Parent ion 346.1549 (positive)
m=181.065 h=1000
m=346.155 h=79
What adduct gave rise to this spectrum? [M+H]+
Candidate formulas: C21H19N3O2 (-0.3 ppm), C16H22F3N3S (-3.0 ppm), C11H28N3O5PS (-3.2 ppm); 29 CHNOPSFCl formulas within 5 ppm
What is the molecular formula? C21H19N3O2
Which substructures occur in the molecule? amide; benzene ring
Predicted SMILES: O=C(c1ccc(-c2ccccc2)cc1)N1CC(c2nc(C3CC3)no2)C1
MS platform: Orbitrap ID-X
Energy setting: NCE 20
